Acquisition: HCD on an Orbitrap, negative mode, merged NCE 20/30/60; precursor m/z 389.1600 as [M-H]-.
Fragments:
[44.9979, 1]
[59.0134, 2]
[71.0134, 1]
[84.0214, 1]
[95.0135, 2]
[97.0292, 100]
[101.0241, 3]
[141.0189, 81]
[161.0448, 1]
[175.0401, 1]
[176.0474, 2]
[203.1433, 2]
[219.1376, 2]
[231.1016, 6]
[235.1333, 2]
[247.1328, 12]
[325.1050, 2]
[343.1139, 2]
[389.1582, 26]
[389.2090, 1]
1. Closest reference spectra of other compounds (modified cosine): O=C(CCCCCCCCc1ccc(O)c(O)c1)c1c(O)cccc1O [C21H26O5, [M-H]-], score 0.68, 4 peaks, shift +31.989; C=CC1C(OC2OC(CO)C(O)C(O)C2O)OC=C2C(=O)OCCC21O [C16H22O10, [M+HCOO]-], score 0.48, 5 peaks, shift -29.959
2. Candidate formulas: C16H27ClN4O5 (+0.7 ppm), C19H28F2O4S (-0.9 ppm), C15H19FN10O2 (-1.0 ppm), C21H26O7 (-1.5 ppm), C13H32FN4O2PS2 (-4.0 ppm); 58 CHNOPSFCl formulas within 5 ppm
3. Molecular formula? C21H26O7
4. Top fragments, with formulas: 247.1328 C15H19O3-, 141.0189 C6H5O4-, 97.0292 C5H5O2-
5. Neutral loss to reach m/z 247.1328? C6H6O4
6. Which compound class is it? Organoheterocyclic compounds / Naphthofurans
7. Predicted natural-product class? Terpenoids; Sesquiterpenoids
8. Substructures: carboxylic acid; ester; lactone; alcohol
9. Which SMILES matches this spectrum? CC1(C)CCCC2(C)C1C(OC(=O)C=CC=CC(=O)O)C=C1COC(=O)C12O
10. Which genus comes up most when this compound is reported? Aspergillus
